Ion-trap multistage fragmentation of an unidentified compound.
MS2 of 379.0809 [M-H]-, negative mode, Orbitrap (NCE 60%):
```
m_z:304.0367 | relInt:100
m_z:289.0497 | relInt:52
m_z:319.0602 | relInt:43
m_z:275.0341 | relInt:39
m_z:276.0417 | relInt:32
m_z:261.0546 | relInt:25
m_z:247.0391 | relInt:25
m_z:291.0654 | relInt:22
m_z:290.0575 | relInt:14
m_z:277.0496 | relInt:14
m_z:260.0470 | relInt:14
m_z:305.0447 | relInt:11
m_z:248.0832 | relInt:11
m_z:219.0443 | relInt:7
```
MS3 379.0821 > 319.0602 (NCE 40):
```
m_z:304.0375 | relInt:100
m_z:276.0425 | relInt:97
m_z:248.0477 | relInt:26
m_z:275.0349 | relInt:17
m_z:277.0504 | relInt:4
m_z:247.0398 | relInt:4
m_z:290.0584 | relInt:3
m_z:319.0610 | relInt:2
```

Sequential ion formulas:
C21H15O7- -(C2H4O2)-> C19H11O5-
- Molecular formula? C21H16O7
- Substance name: Diphyllin
- Compound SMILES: COc1cc2c(O)c3c(c(-c4ccc5c(c4)OCO5)c2cc1OC)C(=O)OC3
